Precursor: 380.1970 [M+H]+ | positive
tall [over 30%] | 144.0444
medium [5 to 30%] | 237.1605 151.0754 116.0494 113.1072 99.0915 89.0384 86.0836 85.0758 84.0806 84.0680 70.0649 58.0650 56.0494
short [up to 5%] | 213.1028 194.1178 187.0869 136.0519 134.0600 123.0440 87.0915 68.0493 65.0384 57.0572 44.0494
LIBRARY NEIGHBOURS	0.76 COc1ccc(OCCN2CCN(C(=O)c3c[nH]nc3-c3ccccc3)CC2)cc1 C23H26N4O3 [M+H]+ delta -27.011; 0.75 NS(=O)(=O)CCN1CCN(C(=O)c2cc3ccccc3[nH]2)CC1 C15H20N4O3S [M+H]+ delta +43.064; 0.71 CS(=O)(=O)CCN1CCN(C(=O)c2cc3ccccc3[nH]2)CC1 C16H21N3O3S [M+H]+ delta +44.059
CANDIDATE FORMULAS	C22H25N3O3 (+0.3 ppm), C14H27ClFN7O2 (-0.4 ppm), C14H29N5O5S (+2.1 ppm), C19H26FN3O4 (-2.7 ppm), C11H28ClF2N7O3 (-3.4 ppm); 30 CHNOPSFCl formulas within 5 ppm
FORMULA	C22H25N3O3
FRAGMENTS	144.0444 C9H6NO+; 113.1072 C6H13N2+; 86.0836 C4H10N2+
GROUPS	amide; methoxy; tertiary amine; benzene ring; indole; piperazine
SMILES	COc1ccc(OCCN2CCN(C(=O)c3cc4ccccc4[nH]3)CC2)cc1
INSTRUMENT	Orbitrap ID-X
COLLISION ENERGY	60% (normalized)
